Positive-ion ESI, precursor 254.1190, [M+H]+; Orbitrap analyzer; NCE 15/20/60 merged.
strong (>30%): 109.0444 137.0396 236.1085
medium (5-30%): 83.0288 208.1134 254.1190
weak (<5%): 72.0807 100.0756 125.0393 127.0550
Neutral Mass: 253.1114
Precursor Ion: C13H17FNO3+
Fragments: 236.1085 C13H15FNO2+; 137.0396 C8H6FO+; 109.0444 C7H6F+
Neutral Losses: H2O (water) to 236.1085
Diagnostic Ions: 109.0444 = fluorobenzyl
Formula: C13H16FNO3
Rdbe: 6
Groups: carboxylic acid, amide, benzene ring, aryl fluoride
Smiles: c1cc(C(=O)NCC(C)(C)C(=O)O)c(C)cc1F
